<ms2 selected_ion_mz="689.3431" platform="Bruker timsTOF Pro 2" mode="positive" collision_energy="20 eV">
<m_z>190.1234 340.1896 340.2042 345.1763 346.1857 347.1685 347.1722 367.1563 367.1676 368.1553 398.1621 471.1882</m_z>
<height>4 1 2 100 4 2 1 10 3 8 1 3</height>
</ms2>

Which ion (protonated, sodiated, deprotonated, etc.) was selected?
[2M+H]+
So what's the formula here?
C18H24N4OS
Proposed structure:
c12nnc(CN(C)C(=O)C(Sc3ccccc3)C(C)C)n1CCC2
